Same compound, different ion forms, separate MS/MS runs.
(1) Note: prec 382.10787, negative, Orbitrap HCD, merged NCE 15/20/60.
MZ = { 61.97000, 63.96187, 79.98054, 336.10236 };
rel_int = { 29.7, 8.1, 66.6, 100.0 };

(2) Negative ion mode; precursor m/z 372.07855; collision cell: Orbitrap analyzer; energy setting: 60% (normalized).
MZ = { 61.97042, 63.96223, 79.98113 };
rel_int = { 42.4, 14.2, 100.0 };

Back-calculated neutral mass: 337.1097 from 382.10787 as [M+HCOO]-, 337.1091 from 372.07855 as [M+Cl]-.
Formula: C15H19N3O4S
Annotate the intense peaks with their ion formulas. from the [M+Cl]- precursor, 79.98113 H2NO2S-, 63.96223 O2S-, 61.97042 NOS-
Compound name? N-cyclopropyl-4-(3-sulfamoylpyrrolidine-1-carbonyl)benzamide
Tentative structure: NS(=O)(=O)C1CCN(C(=O)c2ccc(C(=O)NC3CC3)cc2)C1
